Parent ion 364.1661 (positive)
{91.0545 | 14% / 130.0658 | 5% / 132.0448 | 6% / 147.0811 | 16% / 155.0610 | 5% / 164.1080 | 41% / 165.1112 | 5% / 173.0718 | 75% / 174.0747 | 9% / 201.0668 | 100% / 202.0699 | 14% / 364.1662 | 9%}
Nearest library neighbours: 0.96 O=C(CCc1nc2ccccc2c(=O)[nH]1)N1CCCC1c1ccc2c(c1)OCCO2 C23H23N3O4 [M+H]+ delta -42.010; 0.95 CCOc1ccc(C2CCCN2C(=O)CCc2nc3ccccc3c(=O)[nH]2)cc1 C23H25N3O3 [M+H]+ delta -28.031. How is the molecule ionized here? [M+H]+. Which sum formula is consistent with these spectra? C21H21N3O3. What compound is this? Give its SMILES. O=C(CCc1nc2ccccc2c(=O)[nH]1)N1CC(COc2ccccc2)C1. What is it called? 2-{3-oxo-3-[3-(phenoxymethyl)azetidin-1-yl]propyl}-3,4-dihydroquinazolin-4-one. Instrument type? Bruker timsTOF Pro 2. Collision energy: stepped 20/40/60 eV. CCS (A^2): 189.3.
